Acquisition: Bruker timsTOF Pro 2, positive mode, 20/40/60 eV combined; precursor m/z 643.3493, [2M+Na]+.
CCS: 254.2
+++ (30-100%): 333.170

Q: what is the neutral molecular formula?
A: C18H22N4O
Q: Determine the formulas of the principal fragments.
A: 333.170 C18H22N4NaO+
